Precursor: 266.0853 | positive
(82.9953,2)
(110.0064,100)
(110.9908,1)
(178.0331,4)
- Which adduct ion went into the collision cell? [M+H]+
- Mass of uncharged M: 265.0773
- Formulas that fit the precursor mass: C13H15NO3S (+2.9 ppm), C11H12FN5S (-6.5 ppm), C6H15F3N3O3P (-8.6 ppm); 21 CHNOPSFCl formulas within 10 ppm
- Give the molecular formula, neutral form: C13H15NO3S
- Annotated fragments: 178.0331 C9H8NOS+
- What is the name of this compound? propan-2-yl 2-[5-methyl-2-(thiophen-2-yl)-1,3-oxazol-4-yl]acetate
- Structure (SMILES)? Cc1oc(-c2cccs2)nc1CC(=O)OC(C)C
- MS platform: Bruker timsTOF Pro 2
- Which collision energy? 60 eV
- CCS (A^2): 161.5
